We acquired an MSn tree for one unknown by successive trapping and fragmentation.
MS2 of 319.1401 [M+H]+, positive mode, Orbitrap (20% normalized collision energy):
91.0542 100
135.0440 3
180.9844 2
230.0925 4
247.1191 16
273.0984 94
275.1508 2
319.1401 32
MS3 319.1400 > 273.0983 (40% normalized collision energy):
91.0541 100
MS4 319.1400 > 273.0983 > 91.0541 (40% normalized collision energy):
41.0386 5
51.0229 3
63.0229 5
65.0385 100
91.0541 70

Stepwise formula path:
C15H19N4O4+ -(C2H6O)-> C13H13N4O3+ -(C6H6N4O3)-> C7H7+
{"formula": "C15H18N4O4", "smiles": "CCOC(=O)N(C)c1c(N)n(Cc2ccccc2)c(=O)[nH]c1=O"}
